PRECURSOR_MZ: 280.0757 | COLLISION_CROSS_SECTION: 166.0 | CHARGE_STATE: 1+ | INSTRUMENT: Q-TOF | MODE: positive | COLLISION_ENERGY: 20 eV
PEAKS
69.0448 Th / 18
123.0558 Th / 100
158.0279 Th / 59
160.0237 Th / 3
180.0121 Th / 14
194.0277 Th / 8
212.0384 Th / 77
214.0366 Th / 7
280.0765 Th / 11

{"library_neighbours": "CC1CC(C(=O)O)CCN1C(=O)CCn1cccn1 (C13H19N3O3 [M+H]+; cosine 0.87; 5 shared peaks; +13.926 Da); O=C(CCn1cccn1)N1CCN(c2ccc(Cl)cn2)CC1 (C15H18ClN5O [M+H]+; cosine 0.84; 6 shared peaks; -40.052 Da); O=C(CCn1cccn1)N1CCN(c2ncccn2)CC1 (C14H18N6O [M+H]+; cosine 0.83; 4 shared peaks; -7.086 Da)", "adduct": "[M+H]+", "formula": "C12H13N3O3S", "rdbe": "8", "smiles": "COC(=O)c1csc(NC(=O)CCn2cccn2)c1"}
